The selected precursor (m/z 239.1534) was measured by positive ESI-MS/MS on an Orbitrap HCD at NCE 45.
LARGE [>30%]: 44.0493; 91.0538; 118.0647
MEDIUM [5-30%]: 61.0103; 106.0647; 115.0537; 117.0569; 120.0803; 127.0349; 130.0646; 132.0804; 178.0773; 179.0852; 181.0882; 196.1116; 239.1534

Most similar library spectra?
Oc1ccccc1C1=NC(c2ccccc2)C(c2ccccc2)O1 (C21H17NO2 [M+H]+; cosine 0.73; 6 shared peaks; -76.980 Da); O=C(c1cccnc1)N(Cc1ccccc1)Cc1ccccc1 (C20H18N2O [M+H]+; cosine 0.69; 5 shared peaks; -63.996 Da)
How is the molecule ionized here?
[M+H]+
Q: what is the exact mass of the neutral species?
238.1470
Write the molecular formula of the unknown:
C16H18N2
Assign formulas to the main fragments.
196.1116 C14H14N+, 181.0882 C13H11N+, 179.0852 C14H11+, 132.0804 C9H10N+, 130.0646 C9H8N+, 118.0647 C8H8N+, 91.0538 C7H7+, 44.0493 C2H6N+
Diagnostic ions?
91.0538 = benzyl/tropylium
Enter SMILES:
CN1Cc2c(N)cccc2C(c2ccccc2)C1
Proper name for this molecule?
Nomifensine
